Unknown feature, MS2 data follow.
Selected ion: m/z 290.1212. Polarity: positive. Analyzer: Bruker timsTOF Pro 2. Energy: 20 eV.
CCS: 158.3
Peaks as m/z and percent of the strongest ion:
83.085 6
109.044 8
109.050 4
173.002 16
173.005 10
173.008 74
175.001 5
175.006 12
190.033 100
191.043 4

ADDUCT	[M+H]+
FORMULA	C13H20FNO3S
SMILES	Cc1cccc(S(=O)(=O)NC(CO)C(C)(C)C)c1F
